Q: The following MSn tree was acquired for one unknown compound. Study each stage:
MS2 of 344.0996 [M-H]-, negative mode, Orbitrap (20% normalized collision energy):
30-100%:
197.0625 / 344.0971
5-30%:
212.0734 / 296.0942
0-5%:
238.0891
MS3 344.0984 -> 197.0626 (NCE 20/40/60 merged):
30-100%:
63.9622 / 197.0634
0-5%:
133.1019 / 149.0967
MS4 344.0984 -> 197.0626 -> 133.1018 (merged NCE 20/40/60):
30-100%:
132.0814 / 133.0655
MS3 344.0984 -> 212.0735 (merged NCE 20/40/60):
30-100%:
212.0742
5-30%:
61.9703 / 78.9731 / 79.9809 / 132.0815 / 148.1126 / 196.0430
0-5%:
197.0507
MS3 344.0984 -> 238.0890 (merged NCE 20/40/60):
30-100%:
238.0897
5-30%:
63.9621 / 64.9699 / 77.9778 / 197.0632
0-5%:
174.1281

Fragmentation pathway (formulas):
C15H22NO4S2- -(C5H9NO2S)-> C10H13O2S- -(O2S)-> C10H13-
C15H22NO4S2- -(C5H8O2S)-> C10H14NO2S-
FORMULA	C15H23NO4S2
SMILES	CSCCC(NS(=O)(=O)c1ccc(C(C)(C)C)cc1)C(=O)O
